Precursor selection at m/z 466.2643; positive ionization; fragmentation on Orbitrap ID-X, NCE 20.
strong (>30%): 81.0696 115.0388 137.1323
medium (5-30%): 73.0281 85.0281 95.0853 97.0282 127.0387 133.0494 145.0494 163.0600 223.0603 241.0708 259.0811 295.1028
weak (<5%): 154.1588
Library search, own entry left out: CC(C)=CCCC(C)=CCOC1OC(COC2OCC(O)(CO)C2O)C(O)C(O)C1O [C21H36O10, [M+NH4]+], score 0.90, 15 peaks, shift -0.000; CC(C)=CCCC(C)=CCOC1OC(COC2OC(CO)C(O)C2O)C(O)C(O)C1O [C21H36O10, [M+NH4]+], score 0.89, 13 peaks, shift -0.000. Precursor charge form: [M+NH4]+. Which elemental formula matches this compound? C21H36O10. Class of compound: Fatty acyl glycosides. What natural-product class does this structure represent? Terpenoids > Monoterpenoids > Acyclic monoterpenoids. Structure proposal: C=CC(C)(CCC=C(C)C)OC1OC(COC2OCC(O)C(O)C2O)C(O)C(O)C1O. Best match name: (R)-Linalyl beta-vicianoside.
